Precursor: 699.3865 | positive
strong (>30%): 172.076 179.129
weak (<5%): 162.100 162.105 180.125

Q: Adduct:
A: [2M+H]+
Q: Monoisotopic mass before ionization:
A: 349.1903
Q: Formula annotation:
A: C20H23N5O
Q: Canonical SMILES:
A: CCc1cccc2c(C(=O)N3CCC(Nc4cccnn4)CC3)c[nH]c12
Q: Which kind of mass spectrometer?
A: Bruker timsTOF Pro 2
Q: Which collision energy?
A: 60 eV
Q: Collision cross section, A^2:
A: 254.9
